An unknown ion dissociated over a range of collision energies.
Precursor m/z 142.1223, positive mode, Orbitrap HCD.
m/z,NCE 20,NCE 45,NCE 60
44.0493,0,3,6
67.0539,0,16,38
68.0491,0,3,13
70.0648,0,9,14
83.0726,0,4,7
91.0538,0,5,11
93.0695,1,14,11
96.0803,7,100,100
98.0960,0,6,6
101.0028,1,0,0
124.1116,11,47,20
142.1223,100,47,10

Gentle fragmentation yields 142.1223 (C8H16NO+) as the main ion, while stronger fragmentation makes 96.0803 (C6H10N+) the main ion.
{"adduct": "[M+H]+", "formula": "C8H15NO", "class": "Tropane alkaloids", "np_class": "Alkaloids > Ornithine alkaloids", "smiles": "CN1C2CCC1CC(O)C2", "name": "Tropine"}
